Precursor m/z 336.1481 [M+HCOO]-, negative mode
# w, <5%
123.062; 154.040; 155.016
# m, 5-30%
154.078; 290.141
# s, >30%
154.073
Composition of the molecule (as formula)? C14H18FN5O. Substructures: urea, benzene ring, aryl fluoride. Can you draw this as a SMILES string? Cc1cc(F)ccc1CCNC(=O)NCc1ncnn1C. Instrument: Bruker timsTOF Pro 2. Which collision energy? stepped 20/60 eV. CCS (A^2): 180.4.
